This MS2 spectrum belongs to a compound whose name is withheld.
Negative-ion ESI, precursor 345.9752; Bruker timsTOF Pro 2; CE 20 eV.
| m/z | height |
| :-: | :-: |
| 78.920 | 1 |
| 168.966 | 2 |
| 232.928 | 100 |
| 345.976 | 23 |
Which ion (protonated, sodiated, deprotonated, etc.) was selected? [M-H]-. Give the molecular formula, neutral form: C12H14BrNO4S. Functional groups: carboxylic acid; sulfonamide; benzene ring; pyrrolidine; aryl bromide. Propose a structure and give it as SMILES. Cc1ccc(Br)cc1S(=O)(=O)N1CCCC1C(=O)O. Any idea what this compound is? (2S)-1-(5-bromo-2-methylbenzenesulfonyl)pyrrolidine-2-carboxylic acid.
